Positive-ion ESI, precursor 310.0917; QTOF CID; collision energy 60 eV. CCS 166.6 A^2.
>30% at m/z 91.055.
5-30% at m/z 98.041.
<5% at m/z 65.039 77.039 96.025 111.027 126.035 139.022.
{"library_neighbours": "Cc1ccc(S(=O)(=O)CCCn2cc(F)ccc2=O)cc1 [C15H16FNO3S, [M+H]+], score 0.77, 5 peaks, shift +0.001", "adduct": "[M+H]+", "neutral_mass": "309.0835", "candidate_formulas": "C12H17F2NO4S (-0.7 ppm), C15H16FNO3S (+3.0 ppm), C8H19ClF2N3O3P (+7.6 ppm); 49 CHNOPSFCl formulas within 10 ppm", "formula": "C15H16FNO3S", "precursor_ion": "C15H17FNO3S+", "diagnostic_ions": "77.039 = phenyl", "rdbe": "8", "groups": "sulfone; benzene ring; pyridine; aryl fluoride", "smiles": "Cc1cccc(S(=O)(=O)CCCn2cc(F)ccc2=O)c1", "name": "5-fluoro-1-[3-(3-methylbenzenesulfonyl)propyl]-1,2-dihydropyridin-2-one"}
